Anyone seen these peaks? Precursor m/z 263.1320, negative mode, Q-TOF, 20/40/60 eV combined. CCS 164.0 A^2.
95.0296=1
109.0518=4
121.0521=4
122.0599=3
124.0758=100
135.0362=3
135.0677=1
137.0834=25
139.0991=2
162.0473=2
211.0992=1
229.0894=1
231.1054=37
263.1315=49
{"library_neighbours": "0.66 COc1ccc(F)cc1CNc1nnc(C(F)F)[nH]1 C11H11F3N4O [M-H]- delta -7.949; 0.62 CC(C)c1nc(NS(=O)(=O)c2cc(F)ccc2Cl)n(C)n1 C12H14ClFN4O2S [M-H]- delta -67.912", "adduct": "[M-H]-", "neutral_mass": "264.1386", "formula": "C13H17FN4O", "fragments": "231.1054 C12H12FN4-, 137.0834 C6H9N4-, 121.0521 C5H5N4-, 109.0518 C4H5N4-", "smiles": "COc1ccc(F)cc1CNc1nnc(C(C)C)[nH]1"}
